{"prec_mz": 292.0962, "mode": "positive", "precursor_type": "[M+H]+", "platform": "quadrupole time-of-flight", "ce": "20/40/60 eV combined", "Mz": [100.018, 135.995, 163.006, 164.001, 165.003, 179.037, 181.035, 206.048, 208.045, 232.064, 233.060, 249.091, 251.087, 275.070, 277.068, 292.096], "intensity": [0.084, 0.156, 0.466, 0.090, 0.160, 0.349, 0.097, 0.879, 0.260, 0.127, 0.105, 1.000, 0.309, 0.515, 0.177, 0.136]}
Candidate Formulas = C13H14ClN5O (+0.8 ppm), C8H19FNO7P (+2.1 ppm), C11H18NO6P (+6.0 ppm), C14H9N7O (+7.1 ppm); 41 CHNOPSFCl formulas within 10 ppm
Formula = C13H14ClN5O
Smiles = NC(=O)N1CCN(c2cnc3cc(Cl)ccc3n2)CC1
Name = 4-(6-chloroquinoxalin-2-yl)piperazine-1-carboxamide
